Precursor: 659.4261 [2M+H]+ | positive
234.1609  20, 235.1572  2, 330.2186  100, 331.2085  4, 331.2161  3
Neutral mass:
329.2103
So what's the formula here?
C19H27N3O2
Product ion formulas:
330.2186 C19H28N3O2+; 234.1609 C13H20N3O+
Structural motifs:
amide, pyridine, piperidine
Identify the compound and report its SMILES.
C(C)C1CC1C(=O)N1CCC(NC(=O)Cc2cncc(C)c2)CC1
Instrument:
Bruker timsTOF Pro 2
CE:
20/40/60 eV combined
